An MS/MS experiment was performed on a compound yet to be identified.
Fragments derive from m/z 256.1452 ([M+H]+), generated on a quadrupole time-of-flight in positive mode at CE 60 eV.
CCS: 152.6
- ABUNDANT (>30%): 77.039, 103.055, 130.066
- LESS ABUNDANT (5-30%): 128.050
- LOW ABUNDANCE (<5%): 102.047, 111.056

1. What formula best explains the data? C15H17N3O
2. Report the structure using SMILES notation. CN(CCC#N)C(=O)CCn1ccc2ccccc21
